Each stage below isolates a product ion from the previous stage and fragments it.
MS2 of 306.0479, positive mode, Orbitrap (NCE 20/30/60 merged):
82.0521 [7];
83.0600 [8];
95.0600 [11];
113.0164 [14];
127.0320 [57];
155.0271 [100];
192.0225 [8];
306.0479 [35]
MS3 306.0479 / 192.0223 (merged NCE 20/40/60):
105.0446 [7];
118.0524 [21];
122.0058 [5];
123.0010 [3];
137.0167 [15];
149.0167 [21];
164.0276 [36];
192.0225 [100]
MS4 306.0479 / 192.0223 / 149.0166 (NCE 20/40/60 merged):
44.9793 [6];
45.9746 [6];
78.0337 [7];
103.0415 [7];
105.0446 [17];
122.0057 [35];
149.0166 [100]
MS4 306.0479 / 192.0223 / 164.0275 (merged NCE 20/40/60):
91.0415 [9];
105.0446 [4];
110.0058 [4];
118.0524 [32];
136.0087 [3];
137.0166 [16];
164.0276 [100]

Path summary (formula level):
C12H12N5OS2+, minus C4H6N2S gives C8H6N3OS+, minus CHNO gives C7H5N2S+
C12H12N5OS2+, minus C4H6N2S gives C8H6N3OS+, minus CO gives C7H6N3S+
1. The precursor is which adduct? [M+H]+
2. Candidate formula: C12H11N5OS2
3. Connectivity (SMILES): n1ccn(C)c1SCC(=O)Nc1cccc2nsnc12
